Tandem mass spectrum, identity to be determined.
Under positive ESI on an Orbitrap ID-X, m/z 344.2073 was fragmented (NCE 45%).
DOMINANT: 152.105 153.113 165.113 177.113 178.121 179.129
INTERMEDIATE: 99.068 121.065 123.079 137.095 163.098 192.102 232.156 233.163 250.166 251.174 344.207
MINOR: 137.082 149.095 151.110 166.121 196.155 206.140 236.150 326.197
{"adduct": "[M+H]+", "formula": "C18H25N5O2", "smiles": "Cc1nc(NCCNC(=O)C(C)Oc2ccccc2)cc(N(C)C)n1"}
